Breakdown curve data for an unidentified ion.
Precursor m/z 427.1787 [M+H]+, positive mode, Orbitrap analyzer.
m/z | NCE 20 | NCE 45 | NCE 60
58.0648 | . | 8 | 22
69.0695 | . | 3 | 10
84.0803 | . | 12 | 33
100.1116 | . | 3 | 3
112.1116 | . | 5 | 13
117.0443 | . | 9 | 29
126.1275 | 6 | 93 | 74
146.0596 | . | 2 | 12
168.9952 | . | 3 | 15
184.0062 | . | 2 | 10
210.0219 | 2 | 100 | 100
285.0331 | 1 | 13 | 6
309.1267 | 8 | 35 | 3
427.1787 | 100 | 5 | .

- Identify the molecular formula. C22H26N4O3S
- Structure, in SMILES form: CC1CCN(CCNS(=O)(=O)c2ccccc2-c2nc(-c3ccccc3)no2)CC1
- Name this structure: N-[2-(4-METHYLPIPERIDIN-1-YL)ETHYL]-2-(3-PHENYL-1,2,4-OXADIAZOL-5-YL)BENZENE-1-SULFONAMIDE
